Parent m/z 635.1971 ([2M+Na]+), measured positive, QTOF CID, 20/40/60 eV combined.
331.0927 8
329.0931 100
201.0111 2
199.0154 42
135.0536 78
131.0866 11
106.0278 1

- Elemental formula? C15H18N2O3S
- Precursor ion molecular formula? C30H36N4NaO6S2+
- Product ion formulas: 329.0931 C15H18N2NaO3S+; 135.0536 C5H8N2NaO+; 131.0866 C10H11+
- Predicted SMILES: CCc1nc(CS(=O)(=O)C2CCCc3ccccc32)no1
